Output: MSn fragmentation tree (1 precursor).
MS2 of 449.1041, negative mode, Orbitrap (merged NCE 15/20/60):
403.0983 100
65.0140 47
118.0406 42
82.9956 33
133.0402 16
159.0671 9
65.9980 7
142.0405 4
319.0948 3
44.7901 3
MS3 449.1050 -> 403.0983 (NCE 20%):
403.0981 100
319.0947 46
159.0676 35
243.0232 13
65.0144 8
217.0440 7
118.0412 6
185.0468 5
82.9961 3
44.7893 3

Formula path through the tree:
C21H17N6O4S- -(CH2O2)-> C20H15N6O2S-
{"adduct": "[M+HCOO]-", "formula": "C20H16N6O2S", "smiles": "Nc1c(C(=O)Nc2cccc(NC(=O)c3cccs3)c2)cnn1-c1ccccn1"}
